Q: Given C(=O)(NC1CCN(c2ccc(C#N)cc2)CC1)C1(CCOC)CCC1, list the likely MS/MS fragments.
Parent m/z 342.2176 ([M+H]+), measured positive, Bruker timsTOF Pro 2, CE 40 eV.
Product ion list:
+++ 30-100%: 185.108,81.070
++ 5-30%: 157.077,131.061,113.097,83.086,79.054
+ 0-5%: 183.093
